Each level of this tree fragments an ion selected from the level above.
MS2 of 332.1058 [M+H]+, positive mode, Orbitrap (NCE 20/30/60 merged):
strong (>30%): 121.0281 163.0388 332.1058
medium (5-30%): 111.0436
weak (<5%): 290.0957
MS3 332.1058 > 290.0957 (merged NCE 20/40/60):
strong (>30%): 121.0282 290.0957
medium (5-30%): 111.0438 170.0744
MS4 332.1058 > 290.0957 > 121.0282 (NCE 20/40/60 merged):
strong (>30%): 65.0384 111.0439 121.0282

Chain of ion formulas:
C16H18N3O3S+ -(C2H2O)-> C14H16N3O2S+ -(C7H11N3S)-> C7H5O2+
formula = C16H17N3O3S
smiles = CC(=O)Oc1cccc(C(=O)Nc2nnc(C3CCCC3)s2)c1
